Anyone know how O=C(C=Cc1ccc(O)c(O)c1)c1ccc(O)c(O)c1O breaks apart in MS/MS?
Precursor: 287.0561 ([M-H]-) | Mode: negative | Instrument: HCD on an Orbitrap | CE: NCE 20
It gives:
strong (>30%): 135.0447 [C8H7O2-] 151.0032 [C7H3O4-] 169.0138 287.0544 [C15H11O6-]
medium (5-30%): 269.0442 [C15H9O5-]
